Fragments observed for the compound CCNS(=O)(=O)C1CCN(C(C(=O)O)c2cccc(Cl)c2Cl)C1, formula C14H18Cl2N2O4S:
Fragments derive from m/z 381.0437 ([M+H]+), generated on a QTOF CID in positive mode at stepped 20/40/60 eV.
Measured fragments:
strong (>30%): 226.0192 [C11H10Cl2N+] 335.0389 [C13H17Cl2N2O2S+] 381.0437 [C14H19Cl2N2O4S+]
medium (5-30%): 111.0003 [C6H4Cl+] 146.9772 158.9771 167.9982 174.9720 [C7H5Cl2O+] 179.0861 185.9881 [C8H6Cl2N+] 202.9671 272.0250 [C12H12Cl2NO2+]
weak (<5%): 70.0661 [C4H8N+] 164.0398 307.9910 [C11H12Cl2NO3S+]
CCS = 179.5
